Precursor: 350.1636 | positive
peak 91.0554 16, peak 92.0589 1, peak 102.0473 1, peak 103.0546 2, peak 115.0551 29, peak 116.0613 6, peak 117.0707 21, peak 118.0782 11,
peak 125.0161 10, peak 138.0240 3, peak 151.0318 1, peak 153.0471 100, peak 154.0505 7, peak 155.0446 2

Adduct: [M+H]+
Neutral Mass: 349.1557
Candidate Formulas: C18H24ClN3O2 (+1.8 ppm), C13H24FN5O3S (-5.9 ppm), C23H24ClN (-9.7 ppm); 54 CHNOPSFCl formulas within 10 ppm
Formula: C18H24ClN3O2
Diagnostic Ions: 125.0161 = chlorobenzyl, 91.0554 = benzyl/tropylium
Rdbe: 8
Name: [(4-chloro-2,6-dimethylphenyl)methyl][(3-methyl-1,2,4-oxadiazol-5-yl)(oxan-4-yl)methyl]amine
Smiles: Cc1noc(C(NCc2c(C)cc(Cl)cc2C)C2CCOCC2)n1
Instrument: Bruker timsTOF Pro 2
Collision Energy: 60 eV
Ccs: 181.3
